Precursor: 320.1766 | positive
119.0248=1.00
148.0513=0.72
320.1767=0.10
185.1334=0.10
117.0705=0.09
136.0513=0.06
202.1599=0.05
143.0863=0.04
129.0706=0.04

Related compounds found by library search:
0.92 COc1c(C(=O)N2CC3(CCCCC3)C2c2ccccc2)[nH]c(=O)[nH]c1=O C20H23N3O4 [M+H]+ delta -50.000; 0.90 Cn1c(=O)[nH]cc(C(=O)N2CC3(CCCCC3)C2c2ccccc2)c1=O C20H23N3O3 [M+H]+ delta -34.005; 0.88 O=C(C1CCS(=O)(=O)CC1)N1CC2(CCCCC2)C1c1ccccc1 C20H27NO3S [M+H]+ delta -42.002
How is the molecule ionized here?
[M+H]+
Neutral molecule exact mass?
319.1685
Which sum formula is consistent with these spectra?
C20H21N3O
Key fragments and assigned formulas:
185.1334 C14H17+, 148.0513 C7H6N3O+, 136.0513 C6H6N3O+, 119.0248 C6H3N2O+, 117.0705 C9H9+
Anyone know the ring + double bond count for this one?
12
What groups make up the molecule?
amide; nitrile; benzene ring
Deduced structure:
N#Cc1cc(C(=O)N2CC3(CCCCC3)C2c2ccccc2)c[nH]1
Instrument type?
Bruker timsTOF Pro 2
Energy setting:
20 eV
CCS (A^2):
182.0
